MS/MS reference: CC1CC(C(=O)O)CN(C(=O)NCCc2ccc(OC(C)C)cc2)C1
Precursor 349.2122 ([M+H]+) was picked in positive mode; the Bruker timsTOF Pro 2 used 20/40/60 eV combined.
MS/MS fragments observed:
strong (>30%): 170.080 [C8H12NO3+] 289.159 331.199 [C19H27N2O3+]
medium (5-30%): 194.080 [C10H12NO3+] 237.075
Ion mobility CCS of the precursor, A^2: 269.0
